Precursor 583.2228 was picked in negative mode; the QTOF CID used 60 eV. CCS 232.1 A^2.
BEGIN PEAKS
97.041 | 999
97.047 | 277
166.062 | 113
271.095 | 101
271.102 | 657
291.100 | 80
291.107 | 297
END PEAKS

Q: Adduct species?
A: [2M-H]-
Q: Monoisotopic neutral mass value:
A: 292.1147
Q: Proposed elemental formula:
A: C11H15F3N4O2
Q: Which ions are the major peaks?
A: 166.062 C7H8N3O2-, 97.041 C4H5N2O-
Q: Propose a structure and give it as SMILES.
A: Cn1cc(C(=O)NC2CCN(CC(F)(F)F)C2)[nH]c1=O
